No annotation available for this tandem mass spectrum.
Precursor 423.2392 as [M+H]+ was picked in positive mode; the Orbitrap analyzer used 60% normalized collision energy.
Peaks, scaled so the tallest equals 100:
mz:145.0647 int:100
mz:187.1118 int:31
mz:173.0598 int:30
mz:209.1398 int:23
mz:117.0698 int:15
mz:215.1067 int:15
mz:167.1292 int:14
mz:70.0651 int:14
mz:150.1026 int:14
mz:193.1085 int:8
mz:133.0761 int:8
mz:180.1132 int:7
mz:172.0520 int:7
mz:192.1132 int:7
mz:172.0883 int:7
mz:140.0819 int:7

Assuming [M+H]+, subtracting the adduct gives 423.2392 - 1.0073 = 422.2319 Da for the neutral.
Mass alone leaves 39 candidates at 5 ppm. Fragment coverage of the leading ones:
C24H30N4O3 +0.3 ppm, 100%
C19H31ClN8O +2.3 ppm, 100%
C21H31FN4O4 -2.4 ppm, 100%
Candidate C24H30N4O3 preferred (+0.3 ppm, RDBE 12); candidates such as C19H31ClN8O achieve the same coverage only with more heteroatom kinds.
Annotated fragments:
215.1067 C14H15O2+, loss of C10H16N4O
209.1398 C10H17N4O+, loss of C14H14O2
187.1118 C13H15O+, loss of C11H16N4O2
173.0598 C11H9O2+, loss of C13H22N4O
167.1292 C8H15N4+, loss of C16H16O3
150.1026 C8H12N3+, loss of C16H19NO3
145.0647 C10H9O+, loss of C14H22N4O2
117.0698 C9H9+, loss of C15H22N4O3
70.0651 C4H8N+, loss of C20H23N3O3
Structure: CC(=O)Nc1cn[nH]c1C1CCCN(C(=O)Cc2coc3cc(C)c(C(C)C)cc23)C1 (C24H30N4O3).
